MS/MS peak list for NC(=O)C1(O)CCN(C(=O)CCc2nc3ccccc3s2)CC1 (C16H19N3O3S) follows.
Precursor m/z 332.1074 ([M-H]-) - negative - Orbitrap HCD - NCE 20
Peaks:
>30%: 332.107 [C16H18N3O3S-] / 205.044 [C10H9N2OS-] / 143.083 [C6H11N2O2-]. 5-30%: 256.020 / 287.086 [C15H15N2O2S-]. <5%: 217.044 [C11H9N2OS-].
